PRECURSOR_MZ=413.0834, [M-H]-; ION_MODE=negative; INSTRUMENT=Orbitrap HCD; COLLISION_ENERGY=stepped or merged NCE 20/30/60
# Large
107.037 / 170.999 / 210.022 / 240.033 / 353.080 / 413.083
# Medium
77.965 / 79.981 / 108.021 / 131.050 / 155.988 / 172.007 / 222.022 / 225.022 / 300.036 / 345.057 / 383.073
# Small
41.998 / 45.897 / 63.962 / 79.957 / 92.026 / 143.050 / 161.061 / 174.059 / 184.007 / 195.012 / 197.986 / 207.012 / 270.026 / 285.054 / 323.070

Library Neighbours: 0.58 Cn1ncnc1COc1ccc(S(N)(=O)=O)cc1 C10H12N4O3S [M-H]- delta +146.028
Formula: C17H22N2O6S2
Fragments: 353.080 C15H17N2O6S-; 300.036 C12H14NO4S2-; 240.033 C10H10NO4S-; 225.022 C10H9O4S-; 210.022 C9H8NO3S-; 170.999 C6H5NO3S-; 155.988 C6H4O3S-; 77.965 NO2S-
Class: Benzenoids > Benzene and substituted derivatives
Name: Apratastat
Smiles: C(=O)(NO)C1N(S(=O)(=O)c2ccc(OCC#CCO)cc2)CCSC1(C)C
